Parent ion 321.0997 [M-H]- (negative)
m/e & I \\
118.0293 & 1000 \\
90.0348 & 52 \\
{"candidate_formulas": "C17H14N4O3 (+1.2 ppm), C14H21ClF2N2S (-3.8 ppm), C12H15ClN8O (+3.9 ppm), C11H22ClF3N2OS (-7.4 ppm); 62 CHNOPSFCl formulas within 10 ppm", "formula": "C17H14N4O3", "precursor_ion": "C17H13N4O3-", "fragments": "118.0293 C7H4NO-, 90.0348 C6H4N-", "smiles": "C(Oc1cccc(C#N)c1)c1ccoc1C(=O)NCc1cc[nH]n1", "instrument": "Bruker timsTOF Pro 2", "collision_energy": "60 eV", "ccs": "184.5"}
